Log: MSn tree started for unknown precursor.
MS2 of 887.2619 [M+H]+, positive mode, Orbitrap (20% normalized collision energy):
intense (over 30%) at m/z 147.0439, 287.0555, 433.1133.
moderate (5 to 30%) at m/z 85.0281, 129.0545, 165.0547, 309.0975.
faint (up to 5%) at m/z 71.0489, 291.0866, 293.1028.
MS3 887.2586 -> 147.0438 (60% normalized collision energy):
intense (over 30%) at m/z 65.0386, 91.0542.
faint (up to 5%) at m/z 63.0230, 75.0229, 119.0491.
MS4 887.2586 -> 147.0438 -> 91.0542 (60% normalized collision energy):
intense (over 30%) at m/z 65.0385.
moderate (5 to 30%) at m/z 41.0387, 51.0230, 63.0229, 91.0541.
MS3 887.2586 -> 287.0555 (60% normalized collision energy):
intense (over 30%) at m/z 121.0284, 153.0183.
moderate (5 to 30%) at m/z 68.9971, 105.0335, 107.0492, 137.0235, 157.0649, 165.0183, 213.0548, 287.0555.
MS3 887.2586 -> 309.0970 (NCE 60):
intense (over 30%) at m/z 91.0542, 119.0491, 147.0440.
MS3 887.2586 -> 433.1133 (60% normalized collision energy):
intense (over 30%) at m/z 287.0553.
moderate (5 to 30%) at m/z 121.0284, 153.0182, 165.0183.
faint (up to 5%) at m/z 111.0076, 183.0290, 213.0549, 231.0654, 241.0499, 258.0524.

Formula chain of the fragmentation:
C42H47O21+ -(C33H40O19)-> C9H7O2+ -(C2O2)-> C7H7+
C42H47O21+ -(C21H26O11)-> C21H21O10+
Composition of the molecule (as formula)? C42H46O21
Annotated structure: CC1OC(OCC2OC(Oc3c(-c4ccc(O)cc4)oc4cc(OC5OC(C)C(O)C(O)C5O)cc(O)c4c3=O)C(O)C(O)C2OC(=O)C=Cc2ccc(O)cc2)C(O)C(O)C1O
